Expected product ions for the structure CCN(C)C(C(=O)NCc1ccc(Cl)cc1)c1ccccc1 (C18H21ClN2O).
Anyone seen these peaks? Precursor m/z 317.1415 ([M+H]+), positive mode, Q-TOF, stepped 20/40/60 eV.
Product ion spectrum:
strong (>30%): 125.0162 [C7H6Cl+] 148.1130 [C10H14N+]
medium (5-30%): 91.0549 [C7H7+] 120.0817 [C8H10N+] 140.0273 [C7H7ClN+] 165.0706 166.0784 201.0474 317.1420 [C18H22ClN2O+]
weak (<5%): 89.0392 [C7H5+] 230.0734 [C14H13ClN+]
CCS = 176.9
